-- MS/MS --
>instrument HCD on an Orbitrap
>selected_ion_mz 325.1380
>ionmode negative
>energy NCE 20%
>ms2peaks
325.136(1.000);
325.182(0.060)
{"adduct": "[M-H]-", "candidate_formulas": "C19H22N2OS (0.0 ppm), C11H24ClFN6S (-0.9 ppm), C14H25F2O4P (-1.8 ppm), C9H23N6O5P (-4.5 ppm); 19 CHNOPSFCl formulas within 5 ppm", "formula": "C19H22N2OS"}
